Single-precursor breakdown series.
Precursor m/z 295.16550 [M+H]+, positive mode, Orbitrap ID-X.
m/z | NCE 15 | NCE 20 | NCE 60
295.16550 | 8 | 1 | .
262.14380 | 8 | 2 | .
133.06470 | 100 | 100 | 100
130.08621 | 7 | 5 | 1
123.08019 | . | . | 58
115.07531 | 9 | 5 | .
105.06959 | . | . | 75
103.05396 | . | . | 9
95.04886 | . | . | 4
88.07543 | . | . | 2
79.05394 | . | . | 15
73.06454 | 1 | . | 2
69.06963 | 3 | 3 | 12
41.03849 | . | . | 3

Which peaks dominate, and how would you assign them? 133.06470 C9H9O+, 105.06959 C8H9+, 79.05394 C6H7+, 69.06963 C5H9+
Identify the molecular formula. C15H22N2O4
Output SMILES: Cc1cc(C)cc(C(=O)NOCCCCCC(=O)NO)c1
